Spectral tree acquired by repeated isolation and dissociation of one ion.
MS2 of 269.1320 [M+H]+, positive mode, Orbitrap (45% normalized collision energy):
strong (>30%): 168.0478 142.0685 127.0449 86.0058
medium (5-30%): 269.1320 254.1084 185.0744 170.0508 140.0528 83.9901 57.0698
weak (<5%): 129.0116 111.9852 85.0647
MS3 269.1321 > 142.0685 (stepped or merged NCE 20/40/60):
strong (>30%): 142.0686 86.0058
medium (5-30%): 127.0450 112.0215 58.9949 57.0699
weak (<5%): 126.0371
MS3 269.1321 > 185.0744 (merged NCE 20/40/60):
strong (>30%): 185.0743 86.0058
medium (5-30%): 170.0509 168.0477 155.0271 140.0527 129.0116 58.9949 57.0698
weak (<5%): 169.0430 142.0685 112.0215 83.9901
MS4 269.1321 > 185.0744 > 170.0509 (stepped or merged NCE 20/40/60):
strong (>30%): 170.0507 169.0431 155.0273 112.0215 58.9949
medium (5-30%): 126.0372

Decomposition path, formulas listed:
C13H21N2O2S+ -(C6H9NO2)-> C7H12NS+
C13H21N2O2S+ -(C5H8O)-> C8H13N2OS+ -(CH3)-> C7H10N2OS+
{"formula": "C13H20N2O2S", "smiles": "CC(C)(C)c1ncc(C(=O)NCC2CCCO2)s1"}
